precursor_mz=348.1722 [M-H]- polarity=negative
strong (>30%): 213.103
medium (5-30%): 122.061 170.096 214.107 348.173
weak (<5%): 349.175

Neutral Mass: 349.1790
Candidate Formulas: C12H25FN7O2P (+1.0 ppm), C21H23N3O2 (+1.3 ppm), C10H26ClF2N7O2 (-2.8 ppm); 39 CHNOPSFCl formulas within 10 ppm
Formula: C21H23N3O2
Fragments: 213.103 C13H13N2O-; 170.096 C12H12N-; 122.061 C7H8NO-
Groups: amide, benzene ring, pyridine
Smiles: CC(C)c1cc(C(=O)NCc2c(C)cc(C)[nH]c2=O)c2ccccc2n1
Instrument: Bruker timsTOF Pro 2
Collision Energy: 20/40/60 eV combined
Ccs: 192.9
